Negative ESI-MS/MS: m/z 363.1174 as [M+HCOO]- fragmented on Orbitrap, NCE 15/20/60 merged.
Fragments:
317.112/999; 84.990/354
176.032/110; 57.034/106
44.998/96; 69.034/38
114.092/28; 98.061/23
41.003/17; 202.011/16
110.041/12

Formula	C14H17F3N2O3
Smiles	CC1(O)CCN(C(=O)Nc2ccc(OC(F)(F)F)cc2)CC1
